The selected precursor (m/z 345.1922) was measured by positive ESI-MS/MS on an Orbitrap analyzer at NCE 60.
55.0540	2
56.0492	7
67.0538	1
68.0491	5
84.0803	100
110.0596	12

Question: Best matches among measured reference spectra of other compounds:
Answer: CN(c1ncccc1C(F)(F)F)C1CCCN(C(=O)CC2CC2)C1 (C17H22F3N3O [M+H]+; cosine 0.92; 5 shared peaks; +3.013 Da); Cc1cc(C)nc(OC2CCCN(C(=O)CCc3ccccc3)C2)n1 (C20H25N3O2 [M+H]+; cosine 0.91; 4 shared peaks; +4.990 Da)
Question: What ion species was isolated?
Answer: [M+H]+
Question: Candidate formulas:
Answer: C18H24N4O3 (+0.2 ppm), C10H26ClFN8O2 (-0.6 ppm), C14H29FO8 (+0.8 ppm), C15H28ClF3N2O (+2.0 ppm), C15H31ClF2N2S (-4.4 ppm); 23 CHNOPSFCl formulas within 5 ppm
Question: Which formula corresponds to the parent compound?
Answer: C18H24N4O3
Question: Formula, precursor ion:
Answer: C18H25N4O3+
Question: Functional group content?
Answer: amide; piperidine
Question: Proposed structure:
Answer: Cc1ccc(OC2CCCN(C(=O)CCc3c(C)noc3C)C2)nn1
